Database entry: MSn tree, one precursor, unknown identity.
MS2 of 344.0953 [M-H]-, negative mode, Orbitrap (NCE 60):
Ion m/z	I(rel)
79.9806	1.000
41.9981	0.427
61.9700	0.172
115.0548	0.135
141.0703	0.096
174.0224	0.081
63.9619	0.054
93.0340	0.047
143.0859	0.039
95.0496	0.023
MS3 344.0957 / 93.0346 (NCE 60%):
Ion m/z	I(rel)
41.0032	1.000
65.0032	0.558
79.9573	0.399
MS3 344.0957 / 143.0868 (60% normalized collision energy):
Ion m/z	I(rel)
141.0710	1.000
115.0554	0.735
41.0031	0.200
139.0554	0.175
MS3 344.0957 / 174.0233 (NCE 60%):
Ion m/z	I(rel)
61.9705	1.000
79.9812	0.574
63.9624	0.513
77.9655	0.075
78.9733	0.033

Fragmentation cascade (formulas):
C18H18NO4S-, minus C12H13NO3S gives C6H5O-
C18H18NO4S-, minus C7H7NO4S gives C11H11-
C18H18NO4S-, minus C12H10O gives C6H8NO3S-
1. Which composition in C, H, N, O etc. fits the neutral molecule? C18H19NO4S
2. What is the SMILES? Cc1cc(S(=O)(=O)NC(=O)C2CC23CCc2ccccc23)c(C)o1
